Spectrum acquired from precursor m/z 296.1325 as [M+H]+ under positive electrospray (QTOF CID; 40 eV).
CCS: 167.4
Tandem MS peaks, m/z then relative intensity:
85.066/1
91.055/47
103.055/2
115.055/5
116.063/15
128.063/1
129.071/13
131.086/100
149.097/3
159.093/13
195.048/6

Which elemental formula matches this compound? C15H21NO3S. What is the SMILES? CC1(CNS(=O)(=O)c2ccc3c(c2)CCCC3)COC1. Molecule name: N-[(3-methyloxetan-3-yl)methyl]-5,6,7,8-tetrahydronaphthalene-2-sulfonamide.
